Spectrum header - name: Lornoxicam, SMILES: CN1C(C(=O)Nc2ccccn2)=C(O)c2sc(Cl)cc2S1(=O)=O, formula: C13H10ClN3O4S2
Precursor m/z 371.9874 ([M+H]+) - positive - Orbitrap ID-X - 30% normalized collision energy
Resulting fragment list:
95.0600 ... 100
96.0439 ... 2
121.0392 ... 83
162.0657 ... 7
164.0815 ... 17
177.9544 ... 3
187.9928 ... 5
203.9335 ... 2
233.9440 ... 3
